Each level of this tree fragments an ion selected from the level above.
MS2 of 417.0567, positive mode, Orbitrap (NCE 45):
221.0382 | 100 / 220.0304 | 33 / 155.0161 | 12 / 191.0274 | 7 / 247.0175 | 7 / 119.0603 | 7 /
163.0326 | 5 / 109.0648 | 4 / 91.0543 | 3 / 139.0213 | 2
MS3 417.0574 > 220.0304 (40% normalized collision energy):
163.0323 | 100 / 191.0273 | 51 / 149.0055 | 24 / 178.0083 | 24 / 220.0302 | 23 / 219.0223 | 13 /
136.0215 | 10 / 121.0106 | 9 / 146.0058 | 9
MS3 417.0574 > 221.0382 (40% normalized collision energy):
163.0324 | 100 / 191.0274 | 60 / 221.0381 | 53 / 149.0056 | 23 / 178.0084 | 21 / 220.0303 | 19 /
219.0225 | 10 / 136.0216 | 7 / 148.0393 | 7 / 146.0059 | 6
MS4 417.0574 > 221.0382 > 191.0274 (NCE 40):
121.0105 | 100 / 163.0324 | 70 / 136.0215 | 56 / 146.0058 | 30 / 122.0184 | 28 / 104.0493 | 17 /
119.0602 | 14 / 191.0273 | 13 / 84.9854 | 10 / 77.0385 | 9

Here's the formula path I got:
C19H17N2O5S2+ -(C9H8O3S)-> C10H9N2O2S+ -(CH2O)-> C9H7N2OS+
1. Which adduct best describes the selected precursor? [M+H]+
2. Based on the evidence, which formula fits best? C19H16N2O5S2
3. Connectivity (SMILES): Cc1ccc(S(=O)(=O)CC(=O)Nc2nc(-c3ccc4c(c3)OCO4)cs2)cc1
